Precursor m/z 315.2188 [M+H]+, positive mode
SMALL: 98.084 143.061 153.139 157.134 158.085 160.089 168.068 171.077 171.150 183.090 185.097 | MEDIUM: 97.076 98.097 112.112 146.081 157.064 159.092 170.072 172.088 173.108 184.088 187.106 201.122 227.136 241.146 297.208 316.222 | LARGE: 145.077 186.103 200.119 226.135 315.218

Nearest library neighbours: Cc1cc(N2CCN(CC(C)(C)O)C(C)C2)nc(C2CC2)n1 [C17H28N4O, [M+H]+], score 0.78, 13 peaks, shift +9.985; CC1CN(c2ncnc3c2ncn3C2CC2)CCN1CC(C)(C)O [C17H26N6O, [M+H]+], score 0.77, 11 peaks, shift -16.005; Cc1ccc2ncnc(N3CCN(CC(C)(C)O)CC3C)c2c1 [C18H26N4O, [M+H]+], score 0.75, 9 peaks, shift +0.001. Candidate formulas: C16H31N2O2P (-2.5 ppm), C18H26N4O (+2.7 ppm), C18H34S2 (+4.2 ppm), C15H30N4OS (-8.0 ppm); 13 CHNOPSFCl formulas within 10 ppm. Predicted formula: C18H26N4O. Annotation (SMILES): Cc1cccc2ncnc(N3CCN(CC(C)(C)O)C(C)C3)c12. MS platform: Bruker timsTOF Pro 2. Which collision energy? 40 eV. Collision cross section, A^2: 178.3.
